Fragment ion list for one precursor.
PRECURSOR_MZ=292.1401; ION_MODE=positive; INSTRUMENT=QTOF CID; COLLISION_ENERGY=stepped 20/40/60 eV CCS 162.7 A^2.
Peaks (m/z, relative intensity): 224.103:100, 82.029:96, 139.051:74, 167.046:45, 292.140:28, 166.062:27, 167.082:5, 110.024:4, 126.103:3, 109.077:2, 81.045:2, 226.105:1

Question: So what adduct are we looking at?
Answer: [M+H]+
Question: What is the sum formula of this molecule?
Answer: C13H17N5O3
Question: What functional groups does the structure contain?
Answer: amide, pyrazole, pyrimidine
Question: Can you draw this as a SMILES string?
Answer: c1cnn(CC(C)NC(=O)Cn2ccc(=O)n(C)c2=O)c1
